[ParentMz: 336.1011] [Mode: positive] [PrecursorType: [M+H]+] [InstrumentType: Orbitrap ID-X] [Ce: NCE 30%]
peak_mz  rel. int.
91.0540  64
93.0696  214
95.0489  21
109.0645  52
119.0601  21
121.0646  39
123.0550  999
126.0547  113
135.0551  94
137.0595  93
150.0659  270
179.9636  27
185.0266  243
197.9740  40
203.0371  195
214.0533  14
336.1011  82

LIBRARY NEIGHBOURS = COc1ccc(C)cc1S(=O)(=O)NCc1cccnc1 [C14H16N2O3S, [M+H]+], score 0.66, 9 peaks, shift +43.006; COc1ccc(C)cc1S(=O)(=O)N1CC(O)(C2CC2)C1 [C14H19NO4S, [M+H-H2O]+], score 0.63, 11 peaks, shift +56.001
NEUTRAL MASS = 335.0940
FORMULA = C15H17N3O4S
SMILES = COc1ccc(C)cc1S(=O)(=O)N1CCc2nc[nH]c(=O)c2C1
